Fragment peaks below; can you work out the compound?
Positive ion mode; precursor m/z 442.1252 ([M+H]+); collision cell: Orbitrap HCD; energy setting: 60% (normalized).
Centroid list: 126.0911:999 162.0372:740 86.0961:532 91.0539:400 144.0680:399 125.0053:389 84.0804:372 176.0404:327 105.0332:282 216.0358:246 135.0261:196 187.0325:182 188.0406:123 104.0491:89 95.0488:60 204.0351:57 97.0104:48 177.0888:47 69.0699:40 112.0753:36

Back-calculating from [M+H]+, 442.1252 - 1.0073 yields a neutral mass of 441.1179 Da.
Accurate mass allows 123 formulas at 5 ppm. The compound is C22H23N3O3S2 (-0.4 ppm, 13 rings plus double bonds).
Assigned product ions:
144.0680 C9H8N2+, loss of C13H16NO3S2
126.0911 C7H12NO+, loss of C15H12N2O2S2
125.0053 C6H5OS+, loss of C16H19N3O2S
86.0961 C5H12N+, loss of C17H12N2O3S2
84.0804 C5H10N+, loss of C17H14N2O3S2; tetrahydropyridinium (piperidine type)
Candidate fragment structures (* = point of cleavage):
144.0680 *c1nc(-c2ccccc2)[nH]c1*
126.0911 *CC(=O)N1CCCCC1
86.0961 *N1CCCCC1
84.0804 *N1CCCCC1
Note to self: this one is O=C(CSc1nc(-c2ccccc2)[nH]c1S(=O)(=O)c1ccccc1)N1CCCCC1, C22H23N3O3S2.
